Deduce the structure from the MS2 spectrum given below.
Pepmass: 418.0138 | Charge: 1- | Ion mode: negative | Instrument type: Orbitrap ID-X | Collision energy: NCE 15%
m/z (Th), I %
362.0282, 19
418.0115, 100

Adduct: [M+Cl]-
Formula: C17H12F3NO4S
Groups: sulfone; alcohol; nitrile; benzene ring; aryl fluoride
Smiles: CS(=O)(=O)c1ccc(Oc2cc(F)cc(C#N)c2)c2c1C(O)C(F)(F)C2
